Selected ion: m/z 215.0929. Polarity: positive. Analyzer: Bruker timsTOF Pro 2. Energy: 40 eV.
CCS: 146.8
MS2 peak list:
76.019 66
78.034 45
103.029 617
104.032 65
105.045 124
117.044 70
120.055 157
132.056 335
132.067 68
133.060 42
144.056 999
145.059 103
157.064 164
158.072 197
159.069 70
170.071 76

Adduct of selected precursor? [M+H-CH3OH]+. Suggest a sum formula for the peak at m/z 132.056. C7H6N3+. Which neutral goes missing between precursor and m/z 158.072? C2H3NO. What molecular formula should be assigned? C12H14N4O2. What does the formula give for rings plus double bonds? 8. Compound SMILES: COC(=O)N1CCC(Nc2ncccc2C#N)C1.
